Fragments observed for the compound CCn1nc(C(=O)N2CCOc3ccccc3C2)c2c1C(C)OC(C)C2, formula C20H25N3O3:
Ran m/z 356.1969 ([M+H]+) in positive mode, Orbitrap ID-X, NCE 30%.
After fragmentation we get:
250.1552 100
225.1238 64
207.1131 39
250.1216 5
205.0974 3
206.1291 3
356.1970 2
